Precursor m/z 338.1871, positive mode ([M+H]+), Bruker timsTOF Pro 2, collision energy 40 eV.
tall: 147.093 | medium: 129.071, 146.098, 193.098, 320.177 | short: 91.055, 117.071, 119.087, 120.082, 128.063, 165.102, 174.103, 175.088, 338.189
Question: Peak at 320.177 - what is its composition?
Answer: C20H22N3O+
Question: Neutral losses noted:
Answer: H2O (water) to 320.177
Question: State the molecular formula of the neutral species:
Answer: C20H23N3O2
Question: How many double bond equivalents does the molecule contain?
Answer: 11
Question: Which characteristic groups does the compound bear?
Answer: amide; alcohol; aniline nitrogen; benzene ring; pyridine; pyrrolidine
Question: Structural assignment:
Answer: O=C(c1cc(N2CCCC2)ccn1)N1CCc2ccccc2C1CO
